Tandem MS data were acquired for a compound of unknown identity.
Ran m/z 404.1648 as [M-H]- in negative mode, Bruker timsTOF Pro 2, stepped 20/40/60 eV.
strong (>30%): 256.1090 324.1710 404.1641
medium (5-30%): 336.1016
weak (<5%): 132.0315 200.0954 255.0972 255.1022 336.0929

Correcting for [M-H]-, the parent compound comes out at 404.1648 + 1.0073 = 405.1721 Da.
Formula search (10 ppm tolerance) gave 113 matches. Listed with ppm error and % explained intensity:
C18H29F2N3OS2 +0.2 ppm, 98%
C20H27N3O4S -0.4 ppm, 98%
C19H29ClFNO5 +0.6 ppm, 96%
C18H29FNO6P +1.0 ppm, 96%
C16H31F3NO3PS +1.6 ppm, 98%
Tied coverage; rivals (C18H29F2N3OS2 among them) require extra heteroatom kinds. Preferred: C20H27N3O4S, -0.4 ppm, RDBE 9.
Subformula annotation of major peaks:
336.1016 C15H18N3O4S-, loss of C5H8
324.1710 C19H22N3O2-, loss of CH4O2S
256.1090 C14H14N3O2-, loss of C6H12O2S
Substructures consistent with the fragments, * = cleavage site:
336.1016 *n1c(=O)[nH]c2cc(C(=O)N3CCCC(S(C)(=O)=O)CC3)ccc21
324.1710 *C1CCCN(C(=O)c2ccc3c(c2)[nH]c(=O)n3C2CCCC2)CC1
Pretty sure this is CS(=O)(=O)C1CCCN(C(=O)c2ccc3c(c2)[nH]c(=O)n3C2CCCC2)CC1 - formula checks out as C20H27N3O4S.
